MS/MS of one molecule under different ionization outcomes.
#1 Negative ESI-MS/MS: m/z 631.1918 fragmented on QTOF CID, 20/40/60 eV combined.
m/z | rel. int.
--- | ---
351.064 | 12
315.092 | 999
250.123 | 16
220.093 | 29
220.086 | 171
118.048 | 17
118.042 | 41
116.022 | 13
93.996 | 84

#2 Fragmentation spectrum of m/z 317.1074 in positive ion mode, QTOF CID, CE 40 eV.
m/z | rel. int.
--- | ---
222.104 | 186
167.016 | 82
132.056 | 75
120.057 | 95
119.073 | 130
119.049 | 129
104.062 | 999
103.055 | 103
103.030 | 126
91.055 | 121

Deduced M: 316.0995 from 631.1918 as [2M-H]-, 316.1001 from 317.1074 as [M+H]+.
1. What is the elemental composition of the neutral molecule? C15H16N4O2S
2. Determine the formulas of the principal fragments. from the [2M-H]- precursor, 315.092 C15H15N4O2S-; 118.042 C6H4N3-; 93.996 CH4NO2S-
3. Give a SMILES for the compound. c1(CS(=O)(=O)NC)ccc(CNc2ccc(C#N)cn2)cc1
4. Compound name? 1-(4-{[(5-cyanopyridin-2-yl)amino]methyl}phenyl)-N-methylmethanesulfonamide
